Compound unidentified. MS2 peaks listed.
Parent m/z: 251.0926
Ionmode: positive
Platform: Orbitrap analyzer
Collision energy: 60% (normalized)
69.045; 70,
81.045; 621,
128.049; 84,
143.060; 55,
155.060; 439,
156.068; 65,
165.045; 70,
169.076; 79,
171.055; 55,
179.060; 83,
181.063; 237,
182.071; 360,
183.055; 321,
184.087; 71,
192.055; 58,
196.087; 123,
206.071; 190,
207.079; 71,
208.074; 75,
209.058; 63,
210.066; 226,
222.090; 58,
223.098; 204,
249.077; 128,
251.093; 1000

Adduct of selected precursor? [M+H]+. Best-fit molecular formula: C14H10N4O. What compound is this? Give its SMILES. Cc1[nH]c(=O)c(C#N)cc1-c1ccc2nccn2c1. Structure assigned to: Olprinone.
